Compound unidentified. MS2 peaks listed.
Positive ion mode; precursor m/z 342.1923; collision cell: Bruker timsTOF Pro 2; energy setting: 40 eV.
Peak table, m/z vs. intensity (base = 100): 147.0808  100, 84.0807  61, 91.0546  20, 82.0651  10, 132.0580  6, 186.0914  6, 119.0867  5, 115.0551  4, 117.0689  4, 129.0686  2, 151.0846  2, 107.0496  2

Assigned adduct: [M+H]+. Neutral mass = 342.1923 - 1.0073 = 341.1850 Da.
Accurate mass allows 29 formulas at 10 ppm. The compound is C18H23N5O2 (-0.4 ppm, 10 rings plus double bonds).
Can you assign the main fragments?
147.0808 C10H11O+, loss of C8H13N5O
132.0580 C7H6N3+, loss of C11H18N2O2
119.0867 C9H11+, loss of C9H13N5O2
117.0689 C9H9+, loss of C9H15N5O2
115.0551 C9H7+, loss of C9H17N5O2
91.0546 C7H7+, loss of C11H17N5O2; benzyl/tropylium
84.0807 C5H10N+, loss of C13H14N4O2; tetrahydropyridinium (piperidine type)
82.0651 C5H8N+, loss of C13H16N4O2
Pieces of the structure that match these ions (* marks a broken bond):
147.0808 *C1CCc2c(OC)cccc21
119.0867 *c1cccc2c1CCC2*
117.0689 *c1cccc2c1CCC2*
115.0551 *c1cccc2c1CCC2*
Output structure COc1cccc2c1CCC2NC(=O)c1cn(C2CCNCC2)nn1, formula C18H23N5O2.
